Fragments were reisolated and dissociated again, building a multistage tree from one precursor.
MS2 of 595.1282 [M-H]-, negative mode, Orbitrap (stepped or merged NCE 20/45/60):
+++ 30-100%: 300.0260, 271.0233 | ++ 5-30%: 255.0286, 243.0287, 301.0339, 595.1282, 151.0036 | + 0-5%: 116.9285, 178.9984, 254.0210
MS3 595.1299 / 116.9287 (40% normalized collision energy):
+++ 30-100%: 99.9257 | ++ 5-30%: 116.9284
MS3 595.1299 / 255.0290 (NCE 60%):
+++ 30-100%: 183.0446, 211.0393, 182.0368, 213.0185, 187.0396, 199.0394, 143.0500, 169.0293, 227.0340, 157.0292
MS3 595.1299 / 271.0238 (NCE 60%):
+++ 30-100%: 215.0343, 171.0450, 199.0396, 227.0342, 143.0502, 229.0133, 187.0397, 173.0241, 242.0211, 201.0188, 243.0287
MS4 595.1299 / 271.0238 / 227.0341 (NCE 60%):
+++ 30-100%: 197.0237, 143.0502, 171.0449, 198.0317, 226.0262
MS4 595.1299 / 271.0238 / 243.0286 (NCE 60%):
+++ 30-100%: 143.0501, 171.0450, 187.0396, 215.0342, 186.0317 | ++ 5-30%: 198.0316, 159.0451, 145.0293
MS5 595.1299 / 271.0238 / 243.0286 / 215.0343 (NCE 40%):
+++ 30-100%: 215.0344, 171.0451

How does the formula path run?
C26H27O16-, minus C12H20O11 gives C14H7O5-
C26H27O16-, minus C12H20O10 gives C14H7O6-, minus CO2 gives C13H7O4-
C26H27O16-, minus C12H20O10 gives C14H7O6-, minus CO gives C13H7O5-, minus CO gives C12H7O4-
1. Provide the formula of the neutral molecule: C26H28O16
2. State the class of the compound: Phenylpropanoids and polyketides > Flavonoids > Flavonoid glycosides
3. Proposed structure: O=c1c(OC2OC(CO)C(O)C(O)C2OC2OCC(O)(CO)C2O)c(-c2ccc(O)c(O)c2)oc2cc(O)cc(O)c12
4. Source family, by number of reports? Asteraceae
